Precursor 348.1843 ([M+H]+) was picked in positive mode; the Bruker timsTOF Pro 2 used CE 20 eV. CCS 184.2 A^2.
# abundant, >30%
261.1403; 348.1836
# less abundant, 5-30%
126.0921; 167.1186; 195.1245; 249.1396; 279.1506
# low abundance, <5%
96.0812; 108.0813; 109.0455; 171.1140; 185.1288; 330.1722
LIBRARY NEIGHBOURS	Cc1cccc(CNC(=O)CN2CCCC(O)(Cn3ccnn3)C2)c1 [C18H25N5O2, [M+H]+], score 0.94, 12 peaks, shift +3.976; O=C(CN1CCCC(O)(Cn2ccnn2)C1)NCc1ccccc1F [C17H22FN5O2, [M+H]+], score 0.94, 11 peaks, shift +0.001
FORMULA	C17H22FN5O2
PRECURSOR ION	C17H23FN5O2+
FRAGMENTS	330.1722 C17H21FN5O+, 279.1506 C15H20FN2O2+, 261.1403 C15H18FN2O+, 249.1396 C14H18FN2O+, 195.1245 C9H15N4O+, 126.0921 C7H12NO+, 109.0455 C7H6F+
DIAGNOSTIC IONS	109.0455 = fluorobenzyl
RDBE	9
SMILES	O=C(CN1CCCC(O)(Cn2ccnn2)C1)NCc1ccc(F)cc1
